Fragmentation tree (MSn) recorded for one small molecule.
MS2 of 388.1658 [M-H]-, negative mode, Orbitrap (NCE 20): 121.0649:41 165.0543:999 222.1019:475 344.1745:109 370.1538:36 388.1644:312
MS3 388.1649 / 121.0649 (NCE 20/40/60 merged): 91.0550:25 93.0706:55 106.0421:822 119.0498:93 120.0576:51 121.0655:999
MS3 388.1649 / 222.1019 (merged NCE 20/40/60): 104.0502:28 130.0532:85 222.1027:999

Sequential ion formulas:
C23H22N3O3-, minus C9H10O3 gives C14H12N3-
Formula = C23H23N3O3
Smiles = CC1=CCC(C(=O)O)C(C(=O)Nc2ccc(-c3cn4cccc(C)c4n3)cc2)C1
